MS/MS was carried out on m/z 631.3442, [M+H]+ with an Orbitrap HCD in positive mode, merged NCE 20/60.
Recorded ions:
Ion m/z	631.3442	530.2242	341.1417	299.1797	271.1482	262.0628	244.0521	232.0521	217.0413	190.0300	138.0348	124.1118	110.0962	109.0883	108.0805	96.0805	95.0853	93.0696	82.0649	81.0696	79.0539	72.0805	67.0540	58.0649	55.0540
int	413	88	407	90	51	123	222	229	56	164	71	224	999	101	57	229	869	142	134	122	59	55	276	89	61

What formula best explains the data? C32H47FN6O4S. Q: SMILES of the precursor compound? CC(C)N(C(=O)c1cc(F)ccc1Oc1cncnc1N1CC2(CCN(CC3CCC(NS(C)(=O)=O)CC3)CC2)C1)C(C)C.
